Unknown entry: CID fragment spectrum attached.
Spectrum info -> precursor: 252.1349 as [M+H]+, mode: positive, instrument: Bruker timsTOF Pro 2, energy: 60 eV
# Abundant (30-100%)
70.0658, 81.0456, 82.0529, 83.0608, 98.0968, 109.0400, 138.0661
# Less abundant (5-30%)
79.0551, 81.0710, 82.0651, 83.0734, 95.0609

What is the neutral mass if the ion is [M+H]+? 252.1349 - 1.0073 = 251.1276 Da.
Candidate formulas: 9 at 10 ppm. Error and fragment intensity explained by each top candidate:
C12H17N3O3 +2.5 ppm, 79%
C10H19F2N3S +3.4 ppm, 53%
C10H14FN7 -7.4 ppm, 53%
We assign C12H17N3O3, which fits the MS/MS peaks best (+2.5 ppm; RDBE = 6).
Assigned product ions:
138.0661 C6H8N3O+, loss of C6H10O2
109.0400 C5H5N2O+, loss of C7H13NO2
98.0968 C6H12N+, loss of C6H6N2O3
83.0734 C5H9N+, loss of C7H9N2O3
83.0608 C4H7N2+, loss of C8H11NO3
82.0529 C4H6N2+, loss of C8H12NO3
81.0456 C4H5N2+, loss of C8H13NO3
79.0551 C6H7+, loss of C6H11N3O3
70.0658 C4H8N+, loss of C8H10N2O3
Fragmentation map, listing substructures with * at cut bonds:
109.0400 *C(=O)c1cncn1C
98.0968 *N1CCCC(*)(C)C1
83.0608 *c1cncn1C
82.0529 *c1cncn1C
The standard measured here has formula C12H17N3O3 and structure Cn1cncc1C(=O)N1CCCC(C)(C(=O)O)C1.
The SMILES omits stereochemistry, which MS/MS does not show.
